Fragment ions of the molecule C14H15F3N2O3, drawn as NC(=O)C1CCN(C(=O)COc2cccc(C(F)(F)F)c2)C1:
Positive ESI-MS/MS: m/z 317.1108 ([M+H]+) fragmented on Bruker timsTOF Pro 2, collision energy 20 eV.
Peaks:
# Strong (> 30 %)
317.111; 244.094
# Medium (5–30 %)
300.085; 299.101; 297.105; 277.099; 272.089; 257.092; 175.037; 138.055
# Weak (≤ 5 %)
229.097; 156.089; 127.087
CCS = 170.6
